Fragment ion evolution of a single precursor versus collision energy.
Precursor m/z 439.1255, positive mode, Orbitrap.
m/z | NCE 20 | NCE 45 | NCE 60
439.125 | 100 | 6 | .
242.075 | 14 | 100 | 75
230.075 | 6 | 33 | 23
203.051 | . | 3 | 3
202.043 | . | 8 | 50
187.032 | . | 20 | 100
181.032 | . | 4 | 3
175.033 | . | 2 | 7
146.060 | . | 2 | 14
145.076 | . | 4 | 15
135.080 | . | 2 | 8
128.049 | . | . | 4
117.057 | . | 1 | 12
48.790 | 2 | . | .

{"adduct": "[M+H]+", "fragments": "242.075 C13H12N3S+, 230.075 C12H12N3S+, 202.043 C10H8N3S+", "formula": "C22H22N4O2S2", "smiles": "c12ccc(S(=O)(=O)NCc3c(-c4ccccc4)nc4sc(CC)nn34)cc1CCC2", "name": "N-({2-ETHYL-6-PHENYLIMIDAZO[2,1-B][1,3,4]THIADIAZOL-5-YL}METHYL)-2,3-DIHYDRO-1H-INDENE-5-SULFONAMIDE"}
